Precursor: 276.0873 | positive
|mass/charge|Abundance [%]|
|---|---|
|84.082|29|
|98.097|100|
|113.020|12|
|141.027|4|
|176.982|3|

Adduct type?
[M+H]+
Enter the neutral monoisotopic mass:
275.0792
Candidate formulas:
C8H19Cl2N3O3 (-1.2 ppm), C12H15F2NO2S (+3.2 ppm), C6H18ClN5O3S (-6.8 ppm); 27 CHNOPSFCl formulas within 10 ppm
What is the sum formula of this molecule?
C12H15F2NO2S
Q: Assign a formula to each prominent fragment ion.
113.020 C6H3F2+, 98.097 C6H12N+, 84.082 C5H10N+
Diagnostic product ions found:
84.082 = tetrahydropyridinium (piperidine type)
SMILES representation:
CC1CCN(S(=O)(=O)c2ccc(F)c(F)c2)CC1
Instrument:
Bruker timsTOF Pro 2
Energy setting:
40 eV
